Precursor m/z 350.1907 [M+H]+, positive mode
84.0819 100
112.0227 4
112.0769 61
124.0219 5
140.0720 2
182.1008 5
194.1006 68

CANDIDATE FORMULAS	C18H27N3O2S (+2.9 ppm), C10H23F4N7O2 (-4.3 ppm), C15H23N7O3 (-8.1 ppm), C16H26F3N3S (+9.9 ppm); 38 CHNOPSFCl formulas within 10 ppm
FORMULA	C18H27N3O2S
PRECURSOR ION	C18H28N3O2S+
GROUPS	amide, lactam, thiazole
SMILES	C1(c2csc(CCNC(=O)CN3CCCCC3=O)n2)CCCCC1
NAME	N-[2-(4-cyclohexyl-1,3-thiazol-2-yl)ethyl]-2-(2-oxopiperidin-1-yl)acetamide
INSTRUMENT	Bruker timsTOF Pro 2
COLLISION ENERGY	60 eV
CCS	182.3
